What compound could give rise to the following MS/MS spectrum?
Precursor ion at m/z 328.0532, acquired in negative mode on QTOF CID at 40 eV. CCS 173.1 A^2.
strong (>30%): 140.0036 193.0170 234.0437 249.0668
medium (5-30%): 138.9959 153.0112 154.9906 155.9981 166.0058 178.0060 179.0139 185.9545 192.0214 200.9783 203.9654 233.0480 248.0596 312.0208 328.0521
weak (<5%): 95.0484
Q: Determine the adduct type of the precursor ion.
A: [M-H]-
Q: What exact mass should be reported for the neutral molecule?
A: 329.0601
Q: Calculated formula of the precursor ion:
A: C13H15ClN3O3S-
Q: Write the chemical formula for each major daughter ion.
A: 312.0208 C12H11ClN3O3S-, 200.9783 C8H6ClO2S-, 153.0112 C8H6ClO-, 138.9959 C7H4ClO-
Q: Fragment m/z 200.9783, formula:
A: C8H6ClO2S-
Q: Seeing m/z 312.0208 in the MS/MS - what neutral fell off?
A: CH4
Q: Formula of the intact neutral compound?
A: C13H16ClN3O3S
Q: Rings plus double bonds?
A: 7
Q: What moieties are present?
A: methoxy, aniline nitrogen, sulfonamide, benzene ring, pyrazole, aryl chloride
Q: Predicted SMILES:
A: COc1cc(C)c(S(=O)(=O)Nc2cc(C)nn2C)cc1Cl
